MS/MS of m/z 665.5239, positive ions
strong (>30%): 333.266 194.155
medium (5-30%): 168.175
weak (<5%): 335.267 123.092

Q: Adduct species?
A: [2M+H]+
Q: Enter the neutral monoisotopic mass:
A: 332.2576
Q: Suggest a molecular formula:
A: C19H32N4O
Q: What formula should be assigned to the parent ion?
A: C38H65N8O2+
Q: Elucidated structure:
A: CC(Cc1cnn(C)c1)NC(=O)N1CCCC2(CCCCC2)CC1
Q: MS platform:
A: Bruker timsTOF Pro 2
Q: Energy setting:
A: 40 eV
Q: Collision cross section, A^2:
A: 266.2
